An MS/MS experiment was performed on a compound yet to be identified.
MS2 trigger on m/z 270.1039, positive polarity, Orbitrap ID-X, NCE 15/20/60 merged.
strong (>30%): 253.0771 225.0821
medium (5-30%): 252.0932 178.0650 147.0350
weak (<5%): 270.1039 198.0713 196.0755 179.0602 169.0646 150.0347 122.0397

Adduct [M+H]+ -> M = 270.1039 - 1.0073 = 269.0966 Da
Neutral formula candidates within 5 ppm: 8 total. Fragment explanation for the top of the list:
C7H14ClF2N7 -0.4 ppm, 53%
C9H20ClN3O2S +0.5 ppm, 96%
C15H12FN3O +0.7 ppm, 100%
C8H20N3O3PS +1.2 ppm, 99%
C7H16FN5O3S +3.1 ppm, 97%
Record: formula C15H12FN3O; mass accuracy +0.7 ppm; RDBE 11; chosen by fragment support.
Peak-by-peak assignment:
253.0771 C15H10FN2O+, loss of ammonia (H3N)
252.0932 C15H11FN3+, loss of water (H2O)
225.0821 C14H10FN2+, loss of formamide (or NH3 + CO) (CH3NO)
178.0650 C13H8N+, loss of C2H5FN2O
147.0350 C8H4FN2+, loss of C7H9NO
The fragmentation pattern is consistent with NC1N=C(c2ccccc2)c2cccc(F)c2NC1=O, formula C15H12FN3O.
